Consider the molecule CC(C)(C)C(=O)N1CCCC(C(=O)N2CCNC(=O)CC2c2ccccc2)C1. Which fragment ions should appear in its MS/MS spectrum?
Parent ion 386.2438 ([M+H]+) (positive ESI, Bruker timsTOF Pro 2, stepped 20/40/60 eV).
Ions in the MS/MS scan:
**Major [> 30 %]** 386.245 [C22H32N3O3+]
**Moderate [5–30 %]** 303.178; 302.186 [C17H24N3O2+]; 284.176 [C17H22N3O+]; 196.134 [C11H18NO2+]; 191.118 [C11H15N2O+]; 174.092 [C11H12NO+]; 168.139 [C10H18NO+]; 155.118 [C8H15N2O+]; 131.050 [C9H7O+]; 112.076 [C6H10NO+]; 84.081 [C5H10N+]
Ion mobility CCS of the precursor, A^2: 189.5
